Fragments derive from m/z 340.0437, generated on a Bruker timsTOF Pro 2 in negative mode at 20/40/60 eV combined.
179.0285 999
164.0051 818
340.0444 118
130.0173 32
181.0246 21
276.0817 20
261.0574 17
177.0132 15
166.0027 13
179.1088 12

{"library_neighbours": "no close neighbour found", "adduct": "[M-H]-", "neutral_mass": "341.0504", "formula": "C13H15N3O4S2", "precursor_ion": "C13H14N3O4S2-", "smiles": "c1(NC(=O)NC2CCS(=O)(=O)C2)nc2ccc(OC)cc2s1"}
